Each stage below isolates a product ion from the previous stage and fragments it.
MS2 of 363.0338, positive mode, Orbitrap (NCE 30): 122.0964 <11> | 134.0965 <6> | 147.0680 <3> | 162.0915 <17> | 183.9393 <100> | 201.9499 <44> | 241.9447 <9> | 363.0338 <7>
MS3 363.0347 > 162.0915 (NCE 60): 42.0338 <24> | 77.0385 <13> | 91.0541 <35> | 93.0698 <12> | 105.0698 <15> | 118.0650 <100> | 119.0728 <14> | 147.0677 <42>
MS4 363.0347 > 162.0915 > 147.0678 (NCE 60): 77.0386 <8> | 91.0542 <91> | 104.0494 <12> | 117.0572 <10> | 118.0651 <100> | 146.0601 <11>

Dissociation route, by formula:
C16H16BrN2O3+ -(C6H4BrNO2)-> C10H12NO+ -(CH3)-> C9H9NO+
- Precursor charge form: [M+H]+
- What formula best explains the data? C16H15BrN2O3
- Inferred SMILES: Cc1cccc(N(C)C(=O)COC(=O)c2cncc(Br)c2)c1
- Best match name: [methyl(3-methylphenyl)carbamoyl]methyl 5-bromopyridine-3-carboxylate
